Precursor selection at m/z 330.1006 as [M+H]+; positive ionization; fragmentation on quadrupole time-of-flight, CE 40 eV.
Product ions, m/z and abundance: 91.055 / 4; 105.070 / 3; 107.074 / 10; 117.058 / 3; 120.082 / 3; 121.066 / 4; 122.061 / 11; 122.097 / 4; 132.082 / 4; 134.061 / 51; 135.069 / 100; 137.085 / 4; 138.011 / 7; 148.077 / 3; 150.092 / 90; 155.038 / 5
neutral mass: 329.0931
formula: C17H16ClN3O2
rdbe: 11
groups: methoxy, aniline nitrogen, benzene ring, aryl chloride
smiles: COc1ccc(C)cc1NCc1nc(-c2cccc(Cl)c2)no1
name: N-{[3-(3-chlorophenyl)-1,2,4-oxadiazol-5-yl]methyl}-2-methoxy-5-methylaniline
